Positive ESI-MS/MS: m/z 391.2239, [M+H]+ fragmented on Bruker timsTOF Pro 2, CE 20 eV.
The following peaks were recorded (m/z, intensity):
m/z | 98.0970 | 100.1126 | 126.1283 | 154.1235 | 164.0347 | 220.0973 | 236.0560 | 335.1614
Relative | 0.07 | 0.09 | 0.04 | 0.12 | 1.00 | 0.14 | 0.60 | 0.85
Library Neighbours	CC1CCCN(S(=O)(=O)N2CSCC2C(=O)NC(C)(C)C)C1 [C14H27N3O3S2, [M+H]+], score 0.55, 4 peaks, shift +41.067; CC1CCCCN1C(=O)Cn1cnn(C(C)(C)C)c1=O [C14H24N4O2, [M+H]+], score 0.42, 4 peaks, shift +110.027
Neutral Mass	390.2155
Candidate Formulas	C21H30N2O5 (+3.0 ppm), C19H27FN6O2 (-3.4 ppm), C24H32F2S (-6.8 ppm); 65 CHNOPSFCl formulas within 10 ppm
Formula	C21H30N2O5
Fragments	335.1614 C17H23N2O5+; 236.0560 C11H10NO5+; 220.0973 C12H14NO3+; 164.0347 C8H6NO3+; 154.1235 C9H16NO+; 126.1283 C8H16N+; 100.1126 C6H14N+; 98.0970 C6H12N+
Smiles	C1CN(C(=O)C(C)OC(=O)c2cccc(NC(=O)OC(C)(C)C)c2)CCC1C
